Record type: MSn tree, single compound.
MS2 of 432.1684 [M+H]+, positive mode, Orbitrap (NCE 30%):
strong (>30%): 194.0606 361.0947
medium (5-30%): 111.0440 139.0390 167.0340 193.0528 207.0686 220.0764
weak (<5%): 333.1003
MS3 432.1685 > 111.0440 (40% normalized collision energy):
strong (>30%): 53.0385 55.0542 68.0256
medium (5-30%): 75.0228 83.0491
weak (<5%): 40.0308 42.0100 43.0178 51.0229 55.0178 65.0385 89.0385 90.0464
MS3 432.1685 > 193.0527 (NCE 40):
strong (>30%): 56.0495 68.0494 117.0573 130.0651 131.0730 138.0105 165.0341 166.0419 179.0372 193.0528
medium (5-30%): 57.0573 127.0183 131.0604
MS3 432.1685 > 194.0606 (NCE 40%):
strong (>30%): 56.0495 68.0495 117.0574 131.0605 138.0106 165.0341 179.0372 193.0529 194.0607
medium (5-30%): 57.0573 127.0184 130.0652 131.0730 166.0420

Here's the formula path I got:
C22H27ClN3O4+ -(C16H20ClN3O2)-> C6H7O2+
C22H27ClN3O4+ -(C12H17NO4)-> C10H10ClN2+
Q: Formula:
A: C22H26ClN3O4
Q: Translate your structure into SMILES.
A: c1ccc(Cl)cc1N1CCN(Cc2cc(=O)c(OCC(=O)N3CCCC3)co2)CC1
